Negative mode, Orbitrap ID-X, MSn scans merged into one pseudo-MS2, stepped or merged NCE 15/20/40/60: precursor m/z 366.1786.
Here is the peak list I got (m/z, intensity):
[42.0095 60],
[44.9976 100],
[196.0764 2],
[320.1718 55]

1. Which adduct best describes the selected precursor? [M+HCOO]-
2. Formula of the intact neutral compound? C15H23N5O3
3. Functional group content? methoxy; benzene ring
4. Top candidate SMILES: CCCCn1nnnc1NCc1ccc(OC)c(OC)c1OC
5. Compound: 1-butyl-N-(2,3,4-trimethoxybenzyl)-1H-tetrazol-5-amine
